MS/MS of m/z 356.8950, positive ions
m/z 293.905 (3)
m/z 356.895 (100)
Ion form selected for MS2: [M+H]+. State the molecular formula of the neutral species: C8H6ClIN2O2S. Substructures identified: sulfone; benzene ring; imidazole; aryl chloride. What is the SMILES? CS(=O)(=O)c1nc2cc(I)c(Cl)cc2[nH]1. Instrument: Orbitrap ID-X. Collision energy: 20% (normalized).
